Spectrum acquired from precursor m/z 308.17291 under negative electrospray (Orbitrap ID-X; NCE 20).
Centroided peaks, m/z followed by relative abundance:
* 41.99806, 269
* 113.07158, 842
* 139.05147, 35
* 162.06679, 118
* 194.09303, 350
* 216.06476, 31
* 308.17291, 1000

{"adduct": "[M-H]-", "neutral_mass": "309.1801", "formula": "C14H23N5O3", "fragments": "216.06476 C10H8N4O2-, 194.09303 C9H12N3O2-, 162.06679 C8H8N3O-, 139.05147 C6H7N2O2-, 113.07158 C5H9N2O-, 41.99806 CNO-", "smiles": "COCCn1nc(C)c(NC(=O)N2CCNC(=O)C2C)c1C"}
